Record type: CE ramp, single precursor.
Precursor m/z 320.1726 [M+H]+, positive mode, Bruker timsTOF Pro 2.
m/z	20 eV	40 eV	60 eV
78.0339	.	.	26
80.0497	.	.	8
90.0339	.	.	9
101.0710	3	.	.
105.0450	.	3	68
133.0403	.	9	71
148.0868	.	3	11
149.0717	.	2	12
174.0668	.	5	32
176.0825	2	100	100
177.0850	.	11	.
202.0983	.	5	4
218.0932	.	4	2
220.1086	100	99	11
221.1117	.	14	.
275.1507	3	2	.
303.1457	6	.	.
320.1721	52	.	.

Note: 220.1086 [C11H14N3O2+] is the top peak at low CE, replaced by 176.0825 [C9H10N3O+] once the energy is high.
What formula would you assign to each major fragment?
220.1086 C11H14N3O2+; 176.0825 C9H10N3O+; 174.0668 C9H8N3O+; 149.0717 C8H9N2O+; 148.0868 C8H10N3+; 133.0403 C7H5N2O+; 105.0450 C6H5N2+
Formula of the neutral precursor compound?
C15H21N5O3
Structure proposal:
Cc1nc(N2CCOCC2)ccc1NC(=O)NC1(C(N)=O)CC1
